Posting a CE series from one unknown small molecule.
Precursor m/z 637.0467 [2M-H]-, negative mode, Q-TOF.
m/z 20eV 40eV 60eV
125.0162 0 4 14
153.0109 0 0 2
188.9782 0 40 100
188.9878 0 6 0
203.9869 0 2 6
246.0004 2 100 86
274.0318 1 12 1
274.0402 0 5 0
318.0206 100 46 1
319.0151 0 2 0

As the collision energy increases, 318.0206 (C12H13ClNO5S-) gives way to 188.9782 (C7H6ClO2S-) as the dominant ion.
1. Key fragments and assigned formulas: 318.0206 C12H13ClNO5S-; 274.0318 C11H13ClNO3S-; 246.0004 C9H9ClNO3S-; 188.9782 C7H6ClO2S-; 125.0162 C7H6Cl-
2. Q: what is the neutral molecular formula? C12H14ClNO5S
3. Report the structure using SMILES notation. Cc1c(Cl)cc(S(=O)(=O)N2CCC2CO)cc1C(=O)O
